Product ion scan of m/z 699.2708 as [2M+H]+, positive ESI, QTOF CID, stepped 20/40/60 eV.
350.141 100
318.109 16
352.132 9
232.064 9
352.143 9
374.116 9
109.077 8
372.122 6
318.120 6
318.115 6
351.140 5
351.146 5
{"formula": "C16H20ClN5O2", "precursor_ion": "C32H41Cl2N10O4+", "rdbe": "9", "smiles": "C1CC2C(CN1c1ncc(Cl)c(C)c1C#N)NC(=O)N2CCOC"}
